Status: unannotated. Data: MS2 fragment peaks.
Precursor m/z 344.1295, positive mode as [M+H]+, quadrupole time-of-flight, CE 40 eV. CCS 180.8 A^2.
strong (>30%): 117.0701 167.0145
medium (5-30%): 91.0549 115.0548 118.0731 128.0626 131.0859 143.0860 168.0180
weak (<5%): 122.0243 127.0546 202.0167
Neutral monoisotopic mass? 343.1220
What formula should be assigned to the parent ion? C19H19FNO4+
Fragment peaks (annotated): 167.0145 C8H4FO3+, 128.0626 C10H8+, 117.0701 C9H9+
Ion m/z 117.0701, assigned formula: C9H9+
Proposed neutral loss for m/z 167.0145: C11H15NO
MolecularFormula: C19H18FNO4
Calc. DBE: 11
Substructures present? carboxylic acid, amide, benzene ring, aryl fluoride
Report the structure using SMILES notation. C1COC(c2ccccc2)CC1NC(=O)c1ccc(C(=O)O)cc1F
